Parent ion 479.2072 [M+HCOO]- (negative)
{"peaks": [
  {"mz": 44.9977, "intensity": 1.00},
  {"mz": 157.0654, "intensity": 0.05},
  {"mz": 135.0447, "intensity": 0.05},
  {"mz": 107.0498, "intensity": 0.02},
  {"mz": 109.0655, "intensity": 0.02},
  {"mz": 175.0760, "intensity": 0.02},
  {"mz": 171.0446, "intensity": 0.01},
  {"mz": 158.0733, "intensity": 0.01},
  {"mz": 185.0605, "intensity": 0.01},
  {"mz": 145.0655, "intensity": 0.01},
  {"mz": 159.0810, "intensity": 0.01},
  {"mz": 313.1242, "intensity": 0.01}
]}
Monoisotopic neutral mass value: 434.2105. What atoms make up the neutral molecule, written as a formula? C24H31FO6. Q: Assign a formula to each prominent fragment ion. 157.0654 C11H9O-, 135.0447 C8H7O2-. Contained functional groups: ketone, alcohol, steroid-type tetracycle. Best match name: flunisolide. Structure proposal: CC1(C)OC2CC3C4CC(F)C5=CC(=O)C=CC5(C)C4C(O)CC3(C)C2(C(=O)CO)O1. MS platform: Orbitrap ID-X. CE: 60% (normalized).
